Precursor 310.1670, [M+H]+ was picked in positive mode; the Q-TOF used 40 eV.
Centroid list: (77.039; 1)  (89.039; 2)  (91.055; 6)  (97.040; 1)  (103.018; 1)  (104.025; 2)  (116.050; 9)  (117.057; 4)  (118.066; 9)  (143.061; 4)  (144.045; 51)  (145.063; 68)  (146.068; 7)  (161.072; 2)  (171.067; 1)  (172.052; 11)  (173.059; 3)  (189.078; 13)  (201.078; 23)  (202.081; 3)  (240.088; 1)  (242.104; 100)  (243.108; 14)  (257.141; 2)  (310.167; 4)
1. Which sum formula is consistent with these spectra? C17H19N5O
2. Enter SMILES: CC(C1CC1)N(CCC#N)C(=O)c1ccc(-n2ccnn2)cc1
3. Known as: N-(2-cyanoethyl)-N-(1-cyclopropylethyl)-4-(1H-1,2,3-triazol-1-yl)benzamide
